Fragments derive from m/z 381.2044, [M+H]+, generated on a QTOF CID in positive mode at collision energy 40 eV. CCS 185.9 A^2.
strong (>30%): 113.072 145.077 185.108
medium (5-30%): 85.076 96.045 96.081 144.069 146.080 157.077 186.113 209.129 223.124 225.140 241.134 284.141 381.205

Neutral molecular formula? C20H24N6O2. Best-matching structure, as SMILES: Cn1nncc1CC(=O)NC1CC(Cn2ccnc2-c2ccccc2)CC1O.
